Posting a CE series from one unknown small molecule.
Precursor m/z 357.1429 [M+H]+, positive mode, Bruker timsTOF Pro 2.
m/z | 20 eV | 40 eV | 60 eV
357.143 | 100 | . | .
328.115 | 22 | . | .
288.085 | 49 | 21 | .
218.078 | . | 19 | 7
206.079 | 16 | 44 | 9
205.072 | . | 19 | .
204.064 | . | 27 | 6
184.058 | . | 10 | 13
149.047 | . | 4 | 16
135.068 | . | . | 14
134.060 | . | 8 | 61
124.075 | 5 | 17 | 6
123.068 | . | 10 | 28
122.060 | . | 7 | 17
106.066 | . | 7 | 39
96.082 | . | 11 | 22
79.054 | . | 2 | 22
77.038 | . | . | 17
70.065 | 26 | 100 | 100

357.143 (C17H20F3N2O3+) rules the low-energy spectrum, and 70.065 (C4H8N+) rules the high-energy one.
Question: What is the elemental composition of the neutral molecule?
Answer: C17H19F3N2O3
Question: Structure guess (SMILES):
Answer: FC(F)(F)COc1cc(C)ccc1NC(=O)C1CC(=O)N(C2CC2)C1
